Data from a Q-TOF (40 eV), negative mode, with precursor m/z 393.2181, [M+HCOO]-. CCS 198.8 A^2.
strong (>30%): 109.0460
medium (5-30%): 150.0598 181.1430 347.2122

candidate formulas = C13H26F2N8O (+0.4 ppm), C20H29FN2O2 (-4.0 ppm), C17H30F2N2O3 (-7.3 ppm), C18H34FO3P (-8.8 ppm); 20 CHNOPSFCl formulas within 10 ppm
formula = C20H29FN2O2
fragments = 347.2122 C20H28FN2O2-; 109.0460 C7H6F-
neutral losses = CH2O2 (formic acid from the adduct) to 347.2122
smiles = CC(C)(C)C(=O)NC1CCC(C(=O)NCCc2cccc(F)c2)CC1
